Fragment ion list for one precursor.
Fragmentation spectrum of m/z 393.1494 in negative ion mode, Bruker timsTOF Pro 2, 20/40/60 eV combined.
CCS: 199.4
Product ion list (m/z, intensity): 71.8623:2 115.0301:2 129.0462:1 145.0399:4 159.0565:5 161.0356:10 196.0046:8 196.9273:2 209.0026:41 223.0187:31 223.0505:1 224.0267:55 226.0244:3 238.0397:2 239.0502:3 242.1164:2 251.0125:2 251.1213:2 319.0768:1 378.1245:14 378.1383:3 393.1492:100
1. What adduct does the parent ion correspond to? [M-H]-
2. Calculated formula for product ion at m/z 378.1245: C18H22N2O5S-
3. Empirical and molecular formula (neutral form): C19H26N2O5S
4. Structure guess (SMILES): COc1cc(Cc2noc(C3CC(C)(C)OC3(C)C)n2)ccc1S(C)(=O)=O
